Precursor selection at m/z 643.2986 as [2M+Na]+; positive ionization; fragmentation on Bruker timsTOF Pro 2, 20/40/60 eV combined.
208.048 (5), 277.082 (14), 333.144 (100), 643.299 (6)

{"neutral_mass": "310.1542", "formula": "C16H18N6O", "precursor_ion": "C32H36N12NaO2+", "fragments": "333.144 C16H18N6NaO+, 277.082 C12H10N6NaO+, 208.048 C10H7N3NaO+", "smiles": "CC(C)(C)n1cnc(C(=O)Nc2ccccc2-c2cc[nH]n2)n1", "name": "1-tert-butyl-N-[2-(1H-pyrazol-3-yl)phenyl]-1H-1,2,4-triazole-3-carboxamide"}
